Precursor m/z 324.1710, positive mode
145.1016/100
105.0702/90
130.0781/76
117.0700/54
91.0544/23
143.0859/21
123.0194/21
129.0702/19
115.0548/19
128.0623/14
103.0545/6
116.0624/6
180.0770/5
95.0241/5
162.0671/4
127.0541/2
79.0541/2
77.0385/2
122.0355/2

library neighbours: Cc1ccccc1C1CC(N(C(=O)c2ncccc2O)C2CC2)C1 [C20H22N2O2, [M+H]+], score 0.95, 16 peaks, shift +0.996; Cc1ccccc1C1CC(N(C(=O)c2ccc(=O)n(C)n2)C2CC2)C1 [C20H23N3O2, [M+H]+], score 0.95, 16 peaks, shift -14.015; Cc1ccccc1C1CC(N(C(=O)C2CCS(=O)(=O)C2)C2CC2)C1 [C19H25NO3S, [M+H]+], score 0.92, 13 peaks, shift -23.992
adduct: [M+H]+
candidate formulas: C11H23ClFN7O (+0.2 ppm), C19H21N3O2 (+1.1 ppm), C18H26ClNO2 (-4.6 ppm), C12H26FN5S2 (+7.3 ppm), C11H22FN5O5 (+10.0 ppm); 29 CHNOPSFCl formulas within 10 ppm
formula: C19H21N3O2
fragments: 145.1016 C11H13+; 143.0859 C11H11+; 130.0781 C10H10+; 129.0702 C10H9+; 123.0194 C5H3N2O2+; 117.0700 C9H9+; 105.0702 C8H9+; 91.0544 C7H7+
name: N-cyclopropyl-N-[3-(2-methylphenyl)cyclobutyl]-6-oxo-1,6-dihydropyridazine-3-carboxamide
smiles: Cc1ccccc1C1CC(N(C(=O)c2ccc(=O)[nH]n2)C2CC2)C1
instrument: Bruker timsTOF Pro 2
collision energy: 40 eV
ccs: 181.2
